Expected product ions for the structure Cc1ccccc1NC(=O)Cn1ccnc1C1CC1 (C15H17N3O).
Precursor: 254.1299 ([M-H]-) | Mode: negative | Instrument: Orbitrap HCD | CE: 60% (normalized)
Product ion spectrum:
[93.0452] 8; [105.0452] 11; [106.0530] 12; [106.0657] 28; [107.0609] 100; [117.0453] 7; [119.0609] 24; [132.0447] 8
